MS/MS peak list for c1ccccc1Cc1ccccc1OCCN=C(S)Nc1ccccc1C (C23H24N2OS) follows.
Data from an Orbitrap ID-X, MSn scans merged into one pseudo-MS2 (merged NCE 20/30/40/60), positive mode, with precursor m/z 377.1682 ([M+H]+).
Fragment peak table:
major (>30%): 193.0793 [C10H13N2S+] | moderate (5-30%): 44.0495, 61.0105, 91.0541 [C7H7+], 106.0650 [C7H8N+], 133.0759 [C8H9N2+], 228.1384, 377.1678 [C23H25N2OS+] | minor (<5%): 65.0385 [C5H5+], 108.0806 [C7H10N+], 116.0494 [C8H6N+], 150.0370 [C8H8NS+]
